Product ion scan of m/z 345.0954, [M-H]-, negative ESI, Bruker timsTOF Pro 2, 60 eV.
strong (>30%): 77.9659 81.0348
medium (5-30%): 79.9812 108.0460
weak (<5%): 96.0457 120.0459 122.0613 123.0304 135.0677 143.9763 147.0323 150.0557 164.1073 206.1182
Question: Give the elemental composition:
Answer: C14H22N2O4S2
Question: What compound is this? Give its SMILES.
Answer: CCC1(CC)CN(C(=O)c2cc(S(N)(=O)=O)oc2C)CCS1
